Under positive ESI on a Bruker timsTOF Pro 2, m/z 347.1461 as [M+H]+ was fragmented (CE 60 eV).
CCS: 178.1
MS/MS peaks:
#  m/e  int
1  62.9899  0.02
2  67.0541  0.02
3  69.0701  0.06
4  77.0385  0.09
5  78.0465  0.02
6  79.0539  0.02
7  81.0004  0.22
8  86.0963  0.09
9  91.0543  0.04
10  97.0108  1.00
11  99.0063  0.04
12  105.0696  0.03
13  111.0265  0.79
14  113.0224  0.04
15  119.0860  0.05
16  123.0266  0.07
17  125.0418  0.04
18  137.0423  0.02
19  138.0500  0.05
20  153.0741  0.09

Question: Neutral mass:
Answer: 346.1385
Question: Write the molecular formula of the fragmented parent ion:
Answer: C15H27N2O3S2+
Question: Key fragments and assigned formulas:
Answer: 97.0108 C5H5S+; 86.0963 C5H12N+; 81.0004 CH5O2S+
Question: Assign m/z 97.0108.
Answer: C5H5S+
Question: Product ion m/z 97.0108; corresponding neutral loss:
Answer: C10H22N2O3S
Question: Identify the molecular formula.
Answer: C15H26N2O3S2
Question: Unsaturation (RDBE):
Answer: 4
Question: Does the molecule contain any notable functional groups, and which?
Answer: sulfone; urea; thiophene
Question: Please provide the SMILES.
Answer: CC(CCS(C)(=O)=O)NC(=O)NC(c1cccs1)C(C)(C)C
